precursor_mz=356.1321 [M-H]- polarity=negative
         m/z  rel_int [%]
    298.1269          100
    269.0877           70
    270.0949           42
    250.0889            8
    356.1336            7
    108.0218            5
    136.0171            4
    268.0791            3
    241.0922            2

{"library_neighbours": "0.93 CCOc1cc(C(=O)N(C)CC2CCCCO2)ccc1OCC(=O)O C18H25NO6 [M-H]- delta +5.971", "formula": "C17H21F2NO5", "fragments": "298.1269 C15H18F2NO3-, 270.0949 C13H14F2NO3-, 269.0877 C13H13F2NO3-, 250.0889 C13H13FNO3-", "groups": "carboxylic acid; amide; benzene ring", "name": "2-[4-(4,4-difluoroazepane-1-carbonyl)-2-ethoxyphenoxy]acetic acid", "smiles": "CCOc1cc(C(=O)N2CCCC(F)(F)CC2)ccc1OCC(=O)O", "instrument": "Bruker timsTOF Pro 2", "collision_energy": "stepped 20/40/60 eV", "ccs": "187.6"}
